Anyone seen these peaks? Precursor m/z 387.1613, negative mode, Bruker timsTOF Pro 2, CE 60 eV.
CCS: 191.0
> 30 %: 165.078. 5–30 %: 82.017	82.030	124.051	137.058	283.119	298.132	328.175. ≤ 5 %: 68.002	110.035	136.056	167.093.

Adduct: [M-H]-
Neutral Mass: 388.1681
Formula: C18H24N6O2S
Smiles: N1(CC(=O)Nc2nncs2)CCN(C(=O)c2ccccc2CN(C)C)CC1
